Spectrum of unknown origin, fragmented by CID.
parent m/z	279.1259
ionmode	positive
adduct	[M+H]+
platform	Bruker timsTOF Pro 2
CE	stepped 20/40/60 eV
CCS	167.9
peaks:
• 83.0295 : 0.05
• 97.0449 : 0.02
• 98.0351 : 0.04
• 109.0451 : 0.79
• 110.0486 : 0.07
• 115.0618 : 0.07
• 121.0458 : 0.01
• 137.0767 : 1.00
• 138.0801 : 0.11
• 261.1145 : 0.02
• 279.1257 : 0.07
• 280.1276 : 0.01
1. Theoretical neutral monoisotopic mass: 278.1179
2. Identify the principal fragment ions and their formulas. 137.0767 C9H10F+; 115.0618 C3H7N4O+; 109.0451 C7H6F+; 98.0351 C3H4N3O+
3. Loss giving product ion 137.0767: C4H6N4O2
4. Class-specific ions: 109.0451 = fluorobenzyl
5. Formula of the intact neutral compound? C13H15FN4O2
6. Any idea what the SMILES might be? CC(C)(C(=O)NCc1n[nH]c(=O)[nH]1)c1ccc(F)cc1
